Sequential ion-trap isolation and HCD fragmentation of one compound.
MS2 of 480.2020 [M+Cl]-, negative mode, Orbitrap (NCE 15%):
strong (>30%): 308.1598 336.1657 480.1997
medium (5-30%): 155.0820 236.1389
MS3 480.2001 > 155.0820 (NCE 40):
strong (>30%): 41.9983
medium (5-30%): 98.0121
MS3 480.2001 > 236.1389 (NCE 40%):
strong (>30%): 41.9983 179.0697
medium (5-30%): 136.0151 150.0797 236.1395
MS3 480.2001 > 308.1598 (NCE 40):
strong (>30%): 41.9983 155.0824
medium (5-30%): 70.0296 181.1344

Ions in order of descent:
C22H31ClN5O5- -(C15H20ClN3O3)-> C7H11N2O2-
C22H31ClN5O5- -(C10H13ClN2O3)-> C12H18N3O2-
C22H31ClN5O5- -(C7H9ClN2O)-> C15H22N3O4-
1. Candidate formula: C22H31N5O5
2. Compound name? Z-Lvg-chn2
3. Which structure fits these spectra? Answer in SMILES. CC(C)CC(NC(=O)OCc1ccccc1)C(=O)NC(C(=O)NCC(=O)C=[N+]=[N-])C(C)C
